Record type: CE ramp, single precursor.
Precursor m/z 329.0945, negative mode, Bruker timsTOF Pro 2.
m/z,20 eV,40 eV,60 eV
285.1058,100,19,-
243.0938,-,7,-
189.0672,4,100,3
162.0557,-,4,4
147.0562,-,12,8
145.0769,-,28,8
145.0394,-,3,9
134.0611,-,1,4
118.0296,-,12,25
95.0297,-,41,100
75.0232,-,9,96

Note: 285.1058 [C16H14FN2O2-] is the top peak at low CE, replaced by 95.0297 [C6H4F-] once the energy is high.
Precursor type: [M-H]-. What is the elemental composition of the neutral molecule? C17H15FN2O4. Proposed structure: C(NC(=O)CC(=O)O)c1cccc(NC(=O)c2cccc(F)c2)c1.
